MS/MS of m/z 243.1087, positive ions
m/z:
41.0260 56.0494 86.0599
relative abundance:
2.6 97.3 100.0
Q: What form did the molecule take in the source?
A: [M]+
Q: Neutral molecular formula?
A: C9H15N4O4+
Q: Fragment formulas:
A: 86.0599 C4H8NO+, 56.0494 C3H6N+
Q: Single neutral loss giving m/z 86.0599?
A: C5H7N3O3
Q: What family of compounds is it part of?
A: Organoheterocyclic compounds > Oxazinanes > Morpholines
Q: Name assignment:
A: molsidomine
Q: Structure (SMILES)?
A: CCOC(=O)Nc1c[n+](N2CCOCC2)no1
Q: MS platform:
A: Orbitrap ID-X
Q: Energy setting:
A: merged NCE 15/20/60
